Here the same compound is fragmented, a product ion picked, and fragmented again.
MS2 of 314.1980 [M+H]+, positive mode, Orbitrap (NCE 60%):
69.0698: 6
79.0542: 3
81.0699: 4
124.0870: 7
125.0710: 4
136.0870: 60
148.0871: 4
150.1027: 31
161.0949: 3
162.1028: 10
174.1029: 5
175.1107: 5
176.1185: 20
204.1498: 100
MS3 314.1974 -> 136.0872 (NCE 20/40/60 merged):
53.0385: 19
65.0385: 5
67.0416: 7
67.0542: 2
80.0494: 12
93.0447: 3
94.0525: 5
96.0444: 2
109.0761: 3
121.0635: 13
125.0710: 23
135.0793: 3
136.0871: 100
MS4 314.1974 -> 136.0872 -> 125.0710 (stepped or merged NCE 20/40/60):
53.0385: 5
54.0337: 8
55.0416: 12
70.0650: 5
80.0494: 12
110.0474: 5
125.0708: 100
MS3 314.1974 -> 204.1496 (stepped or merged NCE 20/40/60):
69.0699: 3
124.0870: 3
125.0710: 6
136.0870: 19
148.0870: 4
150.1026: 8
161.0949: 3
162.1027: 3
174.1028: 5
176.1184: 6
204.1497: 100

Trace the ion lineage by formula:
C17H24N5O+ -(C10H14N2O)-> C7H10N3+
C17H24N5O+ -(C5H6N2O)-> C12H18N3+
Formula: C17H23N5O
Smiles: CCc1cnc(N2CCC(COc3ccc(C)nn3)CC2)nc1
